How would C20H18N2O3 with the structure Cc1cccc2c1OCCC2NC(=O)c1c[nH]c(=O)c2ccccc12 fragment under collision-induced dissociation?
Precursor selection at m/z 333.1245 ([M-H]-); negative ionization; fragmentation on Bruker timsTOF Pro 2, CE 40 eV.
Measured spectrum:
Strong: 134.0618, 144.0455. Medium: 107.0494, 132.0454, 262.0842.
CCS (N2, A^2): 204.0
